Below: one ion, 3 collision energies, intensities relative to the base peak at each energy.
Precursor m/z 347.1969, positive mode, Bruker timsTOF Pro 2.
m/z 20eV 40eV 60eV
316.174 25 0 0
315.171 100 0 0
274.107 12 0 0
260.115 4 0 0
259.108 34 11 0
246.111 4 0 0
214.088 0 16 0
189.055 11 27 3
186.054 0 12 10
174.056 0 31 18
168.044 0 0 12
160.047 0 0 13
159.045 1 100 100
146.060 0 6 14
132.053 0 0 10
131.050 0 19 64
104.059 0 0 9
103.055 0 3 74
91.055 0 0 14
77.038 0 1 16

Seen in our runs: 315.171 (C18H23N2O3+) tops the low-energy scan, 159.045 (C10H7O2+) tops the high-energy scan.
adduct: [M+H]+
formula: C19H26N2O4
name: N-tert-butyl-2-{N-ethyl-1-[3-(methoxymethyl)-1-benzofuran-2-yl]formamido}acetamide
smiles: CCN(CC(=O)NC(C)(C)C)C(=O)c1oc2ccccc2c1COC
